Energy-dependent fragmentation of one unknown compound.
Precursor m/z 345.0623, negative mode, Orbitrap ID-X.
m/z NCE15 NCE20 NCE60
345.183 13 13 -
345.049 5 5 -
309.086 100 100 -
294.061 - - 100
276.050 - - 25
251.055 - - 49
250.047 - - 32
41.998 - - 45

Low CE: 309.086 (C15H12F3N2O2-) most intense. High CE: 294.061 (C14H9F3N2O2-) most intense.
Q: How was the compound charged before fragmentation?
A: [M+Cl]-
Q: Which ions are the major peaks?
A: 309.086 C15H12F3N2O2-; 294.061 C14H9F3N2O2-; 41.998 CNO-
Q: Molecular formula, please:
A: C15H13F3N2O2
Q: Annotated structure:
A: COc1ccc(Nc2cccc(C(F)(F)F)c2)c(C(N)=O)c1
